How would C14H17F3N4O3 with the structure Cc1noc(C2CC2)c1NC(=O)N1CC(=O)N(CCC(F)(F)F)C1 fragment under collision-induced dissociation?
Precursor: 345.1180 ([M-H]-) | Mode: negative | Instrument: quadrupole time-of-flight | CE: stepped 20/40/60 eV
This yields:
- s (30-100%): 124.040 [C6H6NO2-], 164.059 [C8H8N2O2-], 165.067 [C8H9N2O2-], 181.059 [C6H8F3N2O-]
- m (5-30%): 159.037 [C6H5F2N2O-], 179.044 [C6H6F3N2O-], 345.119 [C14H16F3N4O3-]
- w (0-5%): 81.035 [C5H5O-], 96.045 [C5H6NO-], 149.036 [C7H5N2O2-], 150.043 [C7H6N2O2-], 161.053, 163.051 [C8H7N2O2-], 261.085, 304.091 [C12H13F3N3O3-]
CCS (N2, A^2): 181.4
